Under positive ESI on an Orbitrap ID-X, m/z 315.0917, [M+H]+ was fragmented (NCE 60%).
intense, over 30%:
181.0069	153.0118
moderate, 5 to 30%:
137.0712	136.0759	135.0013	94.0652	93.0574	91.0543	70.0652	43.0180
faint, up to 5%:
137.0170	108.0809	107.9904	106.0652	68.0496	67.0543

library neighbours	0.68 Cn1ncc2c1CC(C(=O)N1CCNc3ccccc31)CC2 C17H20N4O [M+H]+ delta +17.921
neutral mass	314.0837
candidate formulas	C15H11F5N2 (+0.6 ppm), C10H17F3N4S2 (-0.8 ppm), C15H14N4O2S (+2.2 ppm), C7H15F5N4O2S (+2.7 ppm); 29 CHNOPSFCl formulas within 5 ppm
formula	C15H14N4O2S
smiles	n1oc(C)cc1C1CCCN1C(=O)c1nc2cccnc2s1
